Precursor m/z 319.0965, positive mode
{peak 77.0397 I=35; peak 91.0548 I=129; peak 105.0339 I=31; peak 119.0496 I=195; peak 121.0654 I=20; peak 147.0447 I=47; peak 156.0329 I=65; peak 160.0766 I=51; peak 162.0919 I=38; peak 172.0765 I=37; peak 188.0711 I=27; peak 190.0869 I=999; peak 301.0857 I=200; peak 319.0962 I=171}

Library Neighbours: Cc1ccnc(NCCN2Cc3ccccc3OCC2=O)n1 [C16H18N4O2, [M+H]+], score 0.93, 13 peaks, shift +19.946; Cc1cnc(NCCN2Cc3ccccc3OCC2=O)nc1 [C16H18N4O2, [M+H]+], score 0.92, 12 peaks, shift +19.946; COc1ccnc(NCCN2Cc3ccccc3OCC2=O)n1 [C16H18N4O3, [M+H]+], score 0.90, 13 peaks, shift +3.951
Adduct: [M+H]+
Candidate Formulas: C18H16F2OS (+0.7 ppm), C9H19FN2O7S (-1.5 ppm), C15H15ClN4O2 (+2.7 ppm), C11H19N4O3PS (-7.3 ppm); 76 CHNOPSFCl formulas within 10 ppm
Formula: C15H15ClN4O2
Fragments: 301.0857 C15H14ClN4O+, 190.0869 C11H12NO2+, 156.0329 C6H7ClN3+, 119.0496 C8H7O+, 91.0548 C7H7+
Groups: lactam, benzene ring, pyrimidine, aryl chloride
Smiles: O=C1COc2ccccc2CN1CCNc1ncc(Cl)cn1
Instrument: Bruker timsTOF Pro 2
Collision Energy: stepped 20/40/60 eV
Ccs: 171.0
